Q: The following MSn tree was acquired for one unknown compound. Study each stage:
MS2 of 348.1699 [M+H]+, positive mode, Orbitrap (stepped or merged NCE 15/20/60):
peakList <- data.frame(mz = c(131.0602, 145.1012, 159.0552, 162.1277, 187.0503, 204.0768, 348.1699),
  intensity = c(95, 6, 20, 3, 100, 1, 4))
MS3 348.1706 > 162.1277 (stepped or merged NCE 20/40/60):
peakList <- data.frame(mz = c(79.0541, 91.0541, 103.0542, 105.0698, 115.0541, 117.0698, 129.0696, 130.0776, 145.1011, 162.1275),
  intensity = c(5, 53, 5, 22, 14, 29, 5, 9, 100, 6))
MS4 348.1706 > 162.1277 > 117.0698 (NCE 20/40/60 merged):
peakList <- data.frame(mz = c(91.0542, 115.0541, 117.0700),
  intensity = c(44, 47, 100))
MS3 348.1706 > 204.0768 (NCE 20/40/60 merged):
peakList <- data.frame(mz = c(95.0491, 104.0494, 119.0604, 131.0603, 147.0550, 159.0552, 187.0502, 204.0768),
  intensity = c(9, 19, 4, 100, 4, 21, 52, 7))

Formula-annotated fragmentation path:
C21H22N3O2+ -(C10H6N2O2)-> C11H16N+ -(C2H7N)-> C9H9+
C21H22N3O2+ -(C11H12)-> C10H10N3O2+
So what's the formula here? C21H21N3O2
SMILES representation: CC1(C)CN(C(=O)Cn2c(=O)cnc3ccccc32)C1c1ccccc1
